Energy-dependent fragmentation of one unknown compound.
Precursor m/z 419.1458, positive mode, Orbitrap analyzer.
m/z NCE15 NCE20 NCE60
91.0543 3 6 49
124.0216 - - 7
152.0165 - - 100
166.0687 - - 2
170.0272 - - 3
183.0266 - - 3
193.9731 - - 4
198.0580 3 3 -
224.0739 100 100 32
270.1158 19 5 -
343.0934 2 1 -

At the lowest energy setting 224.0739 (C11H14NO2S+) is the base peak; at the highest, 152.0165 (C7H6NOS+) is.
1. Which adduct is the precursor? [M+H]+
2. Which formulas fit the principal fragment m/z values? 270.1158 C13H20NO3S+; 224.0739 C11H14NO2S+; 152.0165 C7H6NOS+; 91.0543 C7H7+
3. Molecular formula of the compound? C21H26N2O3S2
4. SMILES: CCOC(=O)c1c(NC(=S)NCc2ccccc2)sc2c1CC(C)(CC)OC2
